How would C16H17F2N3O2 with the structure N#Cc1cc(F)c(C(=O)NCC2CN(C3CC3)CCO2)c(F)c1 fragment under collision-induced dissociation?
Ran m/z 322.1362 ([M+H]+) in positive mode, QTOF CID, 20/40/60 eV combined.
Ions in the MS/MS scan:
77.038 | 4 = C6H5+; 79.054 | 4 = C6H7+; 84.081 | 4 = C5H10N+; 94.065 | 4 = C6H8N+; 96.081 | 4 = C6H10N+; 114.092 | 4 = C6H12NO+; 138.015 | 4 = C7H2F2N+; 140.107 | 37 = C8H14NO+; 166.011 | 40 = C8H2F2NO+; 322.137 | 100 = C16H18F2N3O2+
Collision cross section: 178.8
